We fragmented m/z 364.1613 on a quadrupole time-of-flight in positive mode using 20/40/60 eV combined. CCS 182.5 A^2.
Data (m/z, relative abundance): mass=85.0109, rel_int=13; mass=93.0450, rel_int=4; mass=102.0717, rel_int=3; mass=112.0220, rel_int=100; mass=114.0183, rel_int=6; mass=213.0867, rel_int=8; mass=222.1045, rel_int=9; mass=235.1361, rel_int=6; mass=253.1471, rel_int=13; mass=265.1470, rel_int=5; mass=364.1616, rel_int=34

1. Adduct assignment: [M+H]+
2. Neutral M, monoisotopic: 363.1529
3. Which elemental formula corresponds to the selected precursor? C17H23FN5OS+
4. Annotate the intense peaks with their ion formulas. 265.1470 C13H18FN4O+, 235.1361 C12H16FN4+, 222.1045 C11H13FN3O+, 213.0867 C10H14FN2S+, 112.0220 C5H6NS+
5. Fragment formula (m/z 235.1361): C12H16FN4+
6. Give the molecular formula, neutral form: C17H22FN5OS
7. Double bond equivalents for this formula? 9
8. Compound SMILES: CN(CC1CC(F)CN1Cc1scnc1C)C(=O)c1cnc(C)cn1
